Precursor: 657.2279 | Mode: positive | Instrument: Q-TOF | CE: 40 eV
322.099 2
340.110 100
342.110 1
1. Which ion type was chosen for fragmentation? [2M+Na]+
2. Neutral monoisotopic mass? 317.1198
3. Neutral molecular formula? C16H19N3O2S
